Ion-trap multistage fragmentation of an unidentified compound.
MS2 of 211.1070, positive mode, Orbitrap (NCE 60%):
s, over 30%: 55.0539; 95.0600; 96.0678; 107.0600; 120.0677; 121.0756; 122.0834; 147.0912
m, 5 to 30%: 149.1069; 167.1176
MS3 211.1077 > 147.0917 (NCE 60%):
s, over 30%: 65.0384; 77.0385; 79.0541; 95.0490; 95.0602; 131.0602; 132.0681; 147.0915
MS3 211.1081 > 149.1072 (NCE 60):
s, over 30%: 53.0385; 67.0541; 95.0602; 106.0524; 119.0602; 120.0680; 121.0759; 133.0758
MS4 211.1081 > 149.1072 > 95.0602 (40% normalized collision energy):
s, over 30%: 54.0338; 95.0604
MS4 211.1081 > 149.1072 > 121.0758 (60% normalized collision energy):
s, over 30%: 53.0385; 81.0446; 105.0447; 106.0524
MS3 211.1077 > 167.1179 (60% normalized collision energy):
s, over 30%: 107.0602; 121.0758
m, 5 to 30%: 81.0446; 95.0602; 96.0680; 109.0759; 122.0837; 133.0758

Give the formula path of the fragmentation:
C10H15N2O3+ -(CH4O3)-> C9H11N2+
C10H15N2O3+ -(CH2O3)-> C9H13N2+ -(C4H6)-> C5H7N2+
C10H15N2O3+ -(CH2O3)-> C9H13N2+ -(C2H4)-> C7H9N2+
C10H15N2O3+ -(CO2)-> C9H15N2O+
Adduct: [M+H]+
Formula: C10H14N2O3
Smiles: Cn1ccnc1C1OCCCC1C(=O)O
